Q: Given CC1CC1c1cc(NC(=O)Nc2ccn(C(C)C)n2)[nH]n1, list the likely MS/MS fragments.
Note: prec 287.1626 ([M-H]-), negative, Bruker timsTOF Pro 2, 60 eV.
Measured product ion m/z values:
strong (>30%): 121.0274 136.0878 [C7H10N3-] 147.0441
medium (5-30%): 108.0542 162.0655 [C8H8N3O-]
